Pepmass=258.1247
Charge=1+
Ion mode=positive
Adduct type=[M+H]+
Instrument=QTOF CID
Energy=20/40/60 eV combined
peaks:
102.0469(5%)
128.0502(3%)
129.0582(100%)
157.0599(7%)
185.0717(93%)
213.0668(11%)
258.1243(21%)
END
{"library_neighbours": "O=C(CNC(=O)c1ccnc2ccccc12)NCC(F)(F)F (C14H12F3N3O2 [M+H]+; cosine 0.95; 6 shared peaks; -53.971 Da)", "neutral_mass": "257.1164", "candidate_formulas": "C11H16FN3O3 (-0.6 ppm), C14H15N3O2 (+3.9 ppm), C8H17F2N3O4 (-5.0 ppm), C7H12FN9O (+9.9 ppm); 17 CHNOPSFCl formulas within 10 ppm", "formula": "C14H15N3O2", "groups": "amide; benzene ring; pyridine", "smiles": "CCNC(=O)CNC(=O)c1ccnc2ccccc12", "name": "N-ethyl-2-[(quinolin-4-yl)formamido]acetamide"}
